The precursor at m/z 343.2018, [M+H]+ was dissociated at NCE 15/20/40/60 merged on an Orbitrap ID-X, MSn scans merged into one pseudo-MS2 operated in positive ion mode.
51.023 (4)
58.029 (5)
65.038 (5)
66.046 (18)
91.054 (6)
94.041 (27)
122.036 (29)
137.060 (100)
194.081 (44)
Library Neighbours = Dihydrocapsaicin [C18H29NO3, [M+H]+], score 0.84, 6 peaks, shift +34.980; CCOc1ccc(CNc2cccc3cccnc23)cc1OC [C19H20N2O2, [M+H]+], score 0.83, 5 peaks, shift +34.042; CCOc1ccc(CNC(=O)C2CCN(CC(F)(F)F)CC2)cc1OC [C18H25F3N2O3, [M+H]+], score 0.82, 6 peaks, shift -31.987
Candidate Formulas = C20H26N2O3 (+0.5 ppm), C17H30ClF3O (+2.3 ppm), C17H27FN2O4 (-2.8 ppm), C15H27ClN6O (+3.0 ppm), C15H26F4N2O2 (+4.3 ppm); 20 CHNOPSFCl formulas within 5 ppm
Formula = C20H26N2O3
Smiles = CCCC(NCc1ccc(OCC(N)=O)c(OC)c1)c1ccccc1
